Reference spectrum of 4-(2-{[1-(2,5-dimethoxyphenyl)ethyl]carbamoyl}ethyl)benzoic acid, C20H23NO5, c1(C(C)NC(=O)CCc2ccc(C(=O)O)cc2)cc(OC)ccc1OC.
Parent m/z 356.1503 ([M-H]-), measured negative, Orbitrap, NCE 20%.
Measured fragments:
# Big peaks, > 30 %
206.0815 341.1261 356.1498
# Mid-size peaks, 5–30 %
149.0600 312.1598
# Small peaks, ≤ 5 %
174.0918
